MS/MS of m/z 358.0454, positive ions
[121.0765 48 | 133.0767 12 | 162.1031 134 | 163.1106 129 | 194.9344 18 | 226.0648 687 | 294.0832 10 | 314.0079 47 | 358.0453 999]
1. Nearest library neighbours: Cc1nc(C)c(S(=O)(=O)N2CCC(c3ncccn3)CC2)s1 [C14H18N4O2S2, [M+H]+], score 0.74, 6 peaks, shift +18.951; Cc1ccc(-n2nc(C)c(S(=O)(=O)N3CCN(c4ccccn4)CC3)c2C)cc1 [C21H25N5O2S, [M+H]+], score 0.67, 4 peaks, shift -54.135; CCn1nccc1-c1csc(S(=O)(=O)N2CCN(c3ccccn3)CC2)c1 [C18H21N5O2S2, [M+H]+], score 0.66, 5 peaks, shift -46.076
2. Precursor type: [M+H]+
3. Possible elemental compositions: C19H7N3O5 (-1.3 ppm), C14H16ClN3O2S2 (+2.5 ppm), C22H9ClFNO (+6.9 ppm), C13H15Cl2F2NO4 (+9.8 ppm); 135 CHNOPSFCl formulas within 10 ppm
4. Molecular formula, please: C14H16ClN3O2S2
5. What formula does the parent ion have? C14H17ClN3O2S2+
6. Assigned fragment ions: 226.0648 C9H12N3O2S+, 162.1031 C9H12N3+, 121.0765 C7H9N2+
7. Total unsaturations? 8
8. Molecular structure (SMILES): c1(Cl)sc(S(=O)(=O)N2CCC(c3ccncn3)CC2)cc1C
9. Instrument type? Bruker timsTOF Pro 2
10. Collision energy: 20 eV
11. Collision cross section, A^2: 178.4
